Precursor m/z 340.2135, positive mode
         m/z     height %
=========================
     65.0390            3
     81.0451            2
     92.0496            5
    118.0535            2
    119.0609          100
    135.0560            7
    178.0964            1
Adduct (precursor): [M+H]+
Candidate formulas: C19H25N5O (+0.9 ppm), C15H30FNO6 (+1.5 ppm), C11H29N7O3S (+2.8 ppm), C18H29NO5 (+4.9 ppm); 23 CHNOPSFCl formulas within 10 ppm
Predicted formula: C19H25N5O
Peak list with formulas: 135.0560 C7H7N2O+, 119.0609 C7H7N2+, 92.0496 C6H6N+
What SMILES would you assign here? C#CCn1cc(CN(C)C(=O)c2cc(C3CC3)n(C(C)(C)C)n2)cn1
MS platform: Bruker timsTOF Pro 2
Collision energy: 40 eV
Collision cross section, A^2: 189.5
